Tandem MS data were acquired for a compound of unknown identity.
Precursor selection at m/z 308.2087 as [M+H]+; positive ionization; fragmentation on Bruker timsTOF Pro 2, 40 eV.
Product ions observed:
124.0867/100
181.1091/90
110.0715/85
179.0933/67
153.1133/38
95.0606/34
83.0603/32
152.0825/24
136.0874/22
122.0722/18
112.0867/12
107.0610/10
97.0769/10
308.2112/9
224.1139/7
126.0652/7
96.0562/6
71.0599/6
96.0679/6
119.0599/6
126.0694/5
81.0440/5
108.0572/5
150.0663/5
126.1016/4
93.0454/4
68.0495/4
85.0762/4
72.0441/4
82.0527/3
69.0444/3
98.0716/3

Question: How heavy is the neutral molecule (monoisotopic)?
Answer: 307.2008
Question: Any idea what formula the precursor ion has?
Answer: C15H26N5O2+
Question: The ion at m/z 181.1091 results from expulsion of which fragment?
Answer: C7H13NO
Question: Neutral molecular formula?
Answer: C15H25N5O2
Question: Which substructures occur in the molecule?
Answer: lactam, urea, piperazine, pyrazole
Question: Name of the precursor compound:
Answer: N-(3,3-dimethylbutan-2-yl)-4-(1-methyl-1H-pyrazol-4-yl)-3-oxopiperazine-1-carboxamide
Question: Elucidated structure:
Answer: CC(NC(=O)N1CCN(c2cnn(C)c2)C(=O)C1)C(C)(C)C
